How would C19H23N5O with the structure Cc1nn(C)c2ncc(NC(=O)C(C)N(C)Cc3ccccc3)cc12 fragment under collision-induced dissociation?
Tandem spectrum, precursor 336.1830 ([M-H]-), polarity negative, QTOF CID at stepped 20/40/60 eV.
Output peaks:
[
[105.0338] 11
[120.0567] 6
[146.0600] 40
[161.0830] 80 C8H9N4-
[200.0690] 5 C10H8N4O-
[215.0944] 11 C11H11N4O-
[336.1828] 100 C19H22N5O-
]
CCS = 192.6
